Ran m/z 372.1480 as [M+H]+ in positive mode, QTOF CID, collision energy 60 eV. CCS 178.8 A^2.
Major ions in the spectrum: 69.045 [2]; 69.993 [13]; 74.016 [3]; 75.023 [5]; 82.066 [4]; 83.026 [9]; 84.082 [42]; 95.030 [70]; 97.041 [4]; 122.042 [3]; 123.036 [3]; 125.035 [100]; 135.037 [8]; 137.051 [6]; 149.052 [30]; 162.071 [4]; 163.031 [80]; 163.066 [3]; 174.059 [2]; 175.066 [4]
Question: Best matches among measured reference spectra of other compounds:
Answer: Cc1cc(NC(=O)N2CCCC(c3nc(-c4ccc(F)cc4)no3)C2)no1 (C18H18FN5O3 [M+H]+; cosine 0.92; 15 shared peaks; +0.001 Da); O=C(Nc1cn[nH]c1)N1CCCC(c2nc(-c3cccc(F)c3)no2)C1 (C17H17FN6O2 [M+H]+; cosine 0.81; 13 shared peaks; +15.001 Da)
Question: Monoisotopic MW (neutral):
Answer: 371.1394
Question: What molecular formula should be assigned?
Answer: C18H18FN5O3
Question: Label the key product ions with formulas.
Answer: 163.031 C8H4FN2O+; 149.052 C8H6FN2+; 125.035 C5H5N2O2+; 95.030 C6H4F+; 84.082 C5H10N+
Question: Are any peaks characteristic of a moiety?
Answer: 84.082 = tetrahydropyridinium (piperidine type)
Question: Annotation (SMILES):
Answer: Cc1cc(NC(=O)N2CCCC(c3nc(-c4cccc(F)c4)no3)C2)no1
Question: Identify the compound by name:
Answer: 3-[3-(3-fluorophenyl)-1,2,4-oxadiazol-5-yl]-N-(5-methyl-1,2-oxazol-3-yl)piperidine-1-carboxamide
